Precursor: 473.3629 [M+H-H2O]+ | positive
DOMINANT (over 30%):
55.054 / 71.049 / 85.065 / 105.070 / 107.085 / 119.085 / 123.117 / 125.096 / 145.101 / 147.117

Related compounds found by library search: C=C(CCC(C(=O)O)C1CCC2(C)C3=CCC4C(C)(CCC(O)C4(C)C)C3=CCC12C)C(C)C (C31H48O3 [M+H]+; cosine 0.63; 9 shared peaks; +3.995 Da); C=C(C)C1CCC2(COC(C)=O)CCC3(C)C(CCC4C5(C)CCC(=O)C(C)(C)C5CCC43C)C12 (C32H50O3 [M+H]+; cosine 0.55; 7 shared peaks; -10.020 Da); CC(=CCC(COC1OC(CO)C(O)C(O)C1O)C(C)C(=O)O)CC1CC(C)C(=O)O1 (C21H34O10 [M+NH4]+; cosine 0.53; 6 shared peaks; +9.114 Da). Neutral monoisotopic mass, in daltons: 490.3658. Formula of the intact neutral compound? C30H50O5. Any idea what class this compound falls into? Lipids and lipid-like molecules > Prenol lipids > Terpene glycosides. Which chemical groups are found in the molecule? alcohol, steroid-type tetracycle. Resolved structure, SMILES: CC(C)(O)C1CCC(C)(C2C(O)CC3(C)C4CC(O)C5C(C)(C)C(O)CCC56CC46CCC23C)O1. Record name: Cycloastragenol. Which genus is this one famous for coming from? Astragalus. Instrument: Orbitrap ID-X. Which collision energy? NCE 60%.
